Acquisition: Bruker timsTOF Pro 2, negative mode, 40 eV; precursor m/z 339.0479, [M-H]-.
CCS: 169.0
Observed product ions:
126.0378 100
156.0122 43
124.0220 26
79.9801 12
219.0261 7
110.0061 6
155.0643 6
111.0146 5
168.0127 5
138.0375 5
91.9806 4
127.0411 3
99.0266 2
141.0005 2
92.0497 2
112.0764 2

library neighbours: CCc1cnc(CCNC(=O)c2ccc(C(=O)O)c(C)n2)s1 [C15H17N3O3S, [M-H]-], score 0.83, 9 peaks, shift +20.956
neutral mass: 340.0551
candidate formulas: C14H16N2O4S2 (+0.1 ppm), C14H8N6O5 (-1.3 ppm), C7H19ClFN4O4PS (+4.3 ppm), C14H19ClF2OS2 (+5.2 ppm); 119 CHNOPSFCl formulas within 10 ppm
formula: C14H16N2O4S2
groups: carboxylic acid, sulfonamide, benzene ring, thiazole
smiles: CCc1cnc(CCNS(=O)(=O)c2cccc(C(=O)O)c2)s1
